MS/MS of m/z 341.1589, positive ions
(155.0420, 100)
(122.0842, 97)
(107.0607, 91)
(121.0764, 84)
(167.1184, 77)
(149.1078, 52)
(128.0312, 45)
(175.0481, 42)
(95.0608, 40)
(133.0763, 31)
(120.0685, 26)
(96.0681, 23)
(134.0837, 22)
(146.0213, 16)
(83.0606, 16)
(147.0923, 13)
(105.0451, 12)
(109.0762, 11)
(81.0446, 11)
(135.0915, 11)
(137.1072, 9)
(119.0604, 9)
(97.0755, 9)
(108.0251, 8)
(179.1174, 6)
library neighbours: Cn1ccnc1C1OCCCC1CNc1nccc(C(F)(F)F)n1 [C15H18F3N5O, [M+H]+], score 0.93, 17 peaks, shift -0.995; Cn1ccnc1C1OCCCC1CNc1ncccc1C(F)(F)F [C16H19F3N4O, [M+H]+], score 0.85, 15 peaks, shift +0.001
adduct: [M+H]+
formula: C16H19F3N4O
fragments: 155.0420 C7H5F2N2+, 122.0842 C7H10N2+, 107.0607 C6H7N2+
groups: pyridine; imidazole; trifluoromethyl
smiles: Cn1ccnc1C1OCCCC1CNc1cccc(C(F)(F)F)n1
instrument: Bruker timsTOF Pro 2
collision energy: 60 eV
ccs: 168.2
